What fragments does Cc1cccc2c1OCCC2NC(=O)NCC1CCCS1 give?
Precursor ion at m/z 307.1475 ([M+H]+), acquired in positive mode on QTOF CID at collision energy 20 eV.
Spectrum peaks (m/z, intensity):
Intense (>30%): 101.043 [C5H9S+]	147.081 [C10H11O+] | Moderate (5-30%): 144.049 [C6H10NOS+]	161.075 [C6H13N2OS+] | Faint (<5%): 118.069 [C5H12NS+]	119.086 [C9H11+]
